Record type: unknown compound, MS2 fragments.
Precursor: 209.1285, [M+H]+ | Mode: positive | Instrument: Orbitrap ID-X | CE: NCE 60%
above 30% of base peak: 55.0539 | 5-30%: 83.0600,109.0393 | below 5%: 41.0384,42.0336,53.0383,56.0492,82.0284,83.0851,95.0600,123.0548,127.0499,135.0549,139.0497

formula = C11H16N2O2
smiles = Cn1cc(C(=O)O)c(C2CCCCC2)n1
